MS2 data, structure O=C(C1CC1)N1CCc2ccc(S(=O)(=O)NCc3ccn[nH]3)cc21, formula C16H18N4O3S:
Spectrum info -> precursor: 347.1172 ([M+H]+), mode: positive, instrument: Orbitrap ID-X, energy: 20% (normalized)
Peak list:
69.033	10% [C4H5O+];
81.045	100% [C4H5N2+];
99.055	12%;
148.087	17%;
198.102	16%;
204.102	4%;
213.114	2%;
216.113	13%;
234.059	2% [C12H12NO2S+];
249.069	3% [C12H13N2O2S+];
250.053	15% [C12H12NO3S+];
262.064	19% [C12H12N3O2S+];
266.129	3%;
267.080	75% [C12H15N2O3S+];
268.064	9%;
279.091	56% [C12H15N4O2S+];
280.075	3%;
330.090	25% [C16H16N3O3S+];
347.117	26% [C16H19N4O3S+]
